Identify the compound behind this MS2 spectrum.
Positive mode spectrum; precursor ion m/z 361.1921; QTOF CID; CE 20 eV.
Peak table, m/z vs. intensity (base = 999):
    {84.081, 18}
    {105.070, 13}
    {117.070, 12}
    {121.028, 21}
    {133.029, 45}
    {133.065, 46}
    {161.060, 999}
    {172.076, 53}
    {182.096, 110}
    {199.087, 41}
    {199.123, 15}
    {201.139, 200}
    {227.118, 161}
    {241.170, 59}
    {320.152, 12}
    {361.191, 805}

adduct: [M+H]+
neutral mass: 360.1838
precursor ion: C23H25N2O2+
formula: C23H24N2O2
smiles: c1[nH]c2ccccc2c1C1CCN(C(=O)c2ccccc2OCC=C)CC1
